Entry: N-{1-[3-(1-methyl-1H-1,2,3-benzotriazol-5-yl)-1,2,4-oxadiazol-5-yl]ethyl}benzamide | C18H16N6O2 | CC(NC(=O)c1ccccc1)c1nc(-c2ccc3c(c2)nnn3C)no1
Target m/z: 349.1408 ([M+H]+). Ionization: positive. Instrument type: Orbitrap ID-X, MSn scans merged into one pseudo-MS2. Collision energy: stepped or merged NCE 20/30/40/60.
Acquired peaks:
51.0228 40
53.0384 3
75.0228 4
77.0384 35
89.0259 2
95.0489 24
102.0337 4
103.0415 3
104.0493 8
105.0333 55
105.0446 8
116.0368 9
130.0398 5
131.0602 4
159.0664 80
174.0775 8
175.0616 5
202.0725 2
228.0880 3
349.1407 100
